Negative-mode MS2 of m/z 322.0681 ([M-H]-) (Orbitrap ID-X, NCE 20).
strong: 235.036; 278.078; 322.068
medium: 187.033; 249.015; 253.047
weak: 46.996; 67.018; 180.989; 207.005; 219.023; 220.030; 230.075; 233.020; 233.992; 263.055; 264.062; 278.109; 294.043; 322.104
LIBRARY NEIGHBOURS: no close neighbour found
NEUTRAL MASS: 323.0762
CANDIDATE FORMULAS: C9H18ClN7S2 (0.0 ppm), C11H21ClF3NS2 (-0.7 ppm), C14H17N3O2S2 (-2.6 ppm), C8H16F3N3O5S (-2.8 ppm), C9H20F2NO5PS (-4.4 ppm); 37 CHNOPSFCl formulas within 5 ppm
FORMULA: C14H17N3O2S2
RDBE: 8
SMILES: CSc1nc(N(C)CC(=O)O)c2c3c(sc2n1)CCCC3
